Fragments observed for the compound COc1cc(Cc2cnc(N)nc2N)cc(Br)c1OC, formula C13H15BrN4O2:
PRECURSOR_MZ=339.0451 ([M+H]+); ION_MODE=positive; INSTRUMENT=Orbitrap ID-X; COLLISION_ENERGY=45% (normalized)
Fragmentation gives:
123.0662   60% C5H7N4+; 215.0927   9% C11H11N4O+; 216.1005   30% C11H12N4O+; 244.0953   13% C12H12N4O2+; 295.0189   12% C11H12BrN4O+; 323.0136   100% C12H12BrN4O2+; 324.0213   14% C12H13BrN4O2+; 339.0449   30% C13H16BrN4O2+.
